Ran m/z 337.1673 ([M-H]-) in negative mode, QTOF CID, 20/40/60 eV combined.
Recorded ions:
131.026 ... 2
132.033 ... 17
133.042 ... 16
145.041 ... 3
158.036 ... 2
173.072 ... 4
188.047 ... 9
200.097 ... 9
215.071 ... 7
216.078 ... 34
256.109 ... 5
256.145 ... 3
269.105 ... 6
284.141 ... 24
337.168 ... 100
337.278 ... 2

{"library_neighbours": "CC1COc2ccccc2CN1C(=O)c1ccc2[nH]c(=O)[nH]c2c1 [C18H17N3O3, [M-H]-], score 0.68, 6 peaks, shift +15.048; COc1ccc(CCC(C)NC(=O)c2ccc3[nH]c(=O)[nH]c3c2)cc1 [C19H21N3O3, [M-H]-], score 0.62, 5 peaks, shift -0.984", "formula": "C19H22N4O2", "smiles": "N#CCCN(C(=O)c1ccc2c(c1)[nH]c(=O)n2C1CCCC1)C1CC1"}
